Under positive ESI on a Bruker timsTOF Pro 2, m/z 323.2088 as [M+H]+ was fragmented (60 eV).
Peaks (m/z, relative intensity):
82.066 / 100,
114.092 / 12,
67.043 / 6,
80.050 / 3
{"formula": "C16H26N4O3", "smiles": "COC1CC(C(=O)N2CCN(Cc3cc(C)no3)CC2)N(C)C1"}
